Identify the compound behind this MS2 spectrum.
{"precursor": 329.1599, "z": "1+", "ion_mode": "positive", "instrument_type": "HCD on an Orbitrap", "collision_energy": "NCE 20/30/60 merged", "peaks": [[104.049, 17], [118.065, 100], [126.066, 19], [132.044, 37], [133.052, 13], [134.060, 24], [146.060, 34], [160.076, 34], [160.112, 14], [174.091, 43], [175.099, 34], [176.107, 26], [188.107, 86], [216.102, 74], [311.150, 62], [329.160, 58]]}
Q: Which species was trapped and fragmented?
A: [M+H]+
Q: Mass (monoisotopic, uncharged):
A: 328.1535
Q: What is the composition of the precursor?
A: C17H21N4O3+
Q: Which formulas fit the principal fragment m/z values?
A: 311.150 C17H19N4O2+, 216.102 C13H14NO2+, 188.107 C12H14NO+, 174.091 C11H12NO+, 118.065 C8H8N+
Q: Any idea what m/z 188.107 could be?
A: C12H14NO+
Q: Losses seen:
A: H2O (water) to 311.150
Q: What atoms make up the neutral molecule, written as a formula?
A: C17H20N4O3
Q: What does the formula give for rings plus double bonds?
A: 10
Q: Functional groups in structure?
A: amide, benzene ring, indole
Q: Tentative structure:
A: Cc1noc(CNC(=O)COc2cccc3c2ccn3C(C)C)n1
